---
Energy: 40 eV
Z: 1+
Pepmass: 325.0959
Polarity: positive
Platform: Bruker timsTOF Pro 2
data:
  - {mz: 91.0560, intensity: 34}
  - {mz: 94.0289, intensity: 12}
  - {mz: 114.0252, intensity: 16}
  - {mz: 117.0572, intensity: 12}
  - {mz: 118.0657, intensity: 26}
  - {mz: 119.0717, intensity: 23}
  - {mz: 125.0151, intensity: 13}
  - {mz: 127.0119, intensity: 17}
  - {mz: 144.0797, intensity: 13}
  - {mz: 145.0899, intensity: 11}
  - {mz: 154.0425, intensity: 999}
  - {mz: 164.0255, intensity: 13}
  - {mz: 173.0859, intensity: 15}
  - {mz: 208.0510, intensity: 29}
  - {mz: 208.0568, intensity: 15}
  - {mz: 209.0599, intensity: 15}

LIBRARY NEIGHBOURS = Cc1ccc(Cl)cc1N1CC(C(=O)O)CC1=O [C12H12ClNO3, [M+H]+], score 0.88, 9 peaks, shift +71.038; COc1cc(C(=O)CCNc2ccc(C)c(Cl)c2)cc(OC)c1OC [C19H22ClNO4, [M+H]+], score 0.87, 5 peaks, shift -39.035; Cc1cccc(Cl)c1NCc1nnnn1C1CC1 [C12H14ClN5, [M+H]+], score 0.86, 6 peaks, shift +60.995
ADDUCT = [M+H]+
CANDIDATE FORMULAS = C15H17ClN2O4 (+2.9 ppm), C9H19ClF2N2O6 (-4.2 ppm), C12H14FN6O2P (-4.2 ppm); 75 CHNOPSFCl formulas within 10 ppm
FORMULA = C15H17ClN2O4
SMILES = Cc1ccc(Cl)cc1N1CC(C(=O)NCCC(=O)O)CC1=O
